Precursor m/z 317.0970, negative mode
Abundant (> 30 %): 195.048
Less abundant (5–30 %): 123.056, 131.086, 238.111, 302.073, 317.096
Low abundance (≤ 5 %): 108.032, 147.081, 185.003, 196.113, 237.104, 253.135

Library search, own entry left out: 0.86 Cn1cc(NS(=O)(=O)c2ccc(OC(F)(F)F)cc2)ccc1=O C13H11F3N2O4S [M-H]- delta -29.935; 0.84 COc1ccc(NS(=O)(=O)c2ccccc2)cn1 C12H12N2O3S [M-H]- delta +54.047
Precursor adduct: [M-H]-
Monoisotopic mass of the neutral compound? 318.1038
State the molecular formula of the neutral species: C16H18N2O3S
Resolved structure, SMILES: Cn1cc(NS(=O)(=O)c2ccc3c(c2)CCCC3)ccc1=O
Which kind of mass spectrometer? Bruker timsTOF Pro 2
Which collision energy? 40 eV
Collision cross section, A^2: 178.3
